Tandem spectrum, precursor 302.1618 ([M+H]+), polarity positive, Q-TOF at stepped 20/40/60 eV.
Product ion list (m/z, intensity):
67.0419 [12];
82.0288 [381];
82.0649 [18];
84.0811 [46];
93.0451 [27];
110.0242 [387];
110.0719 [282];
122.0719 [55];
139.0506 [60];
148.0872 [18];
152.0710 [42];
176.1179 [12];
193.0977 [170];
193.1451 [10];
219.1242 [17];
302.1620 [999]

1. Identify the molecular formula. C15H19N5O2
2. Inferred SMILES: Cc1ccc(NC2CCN(C(=O)c3cc(C)no3)CC2)nn1
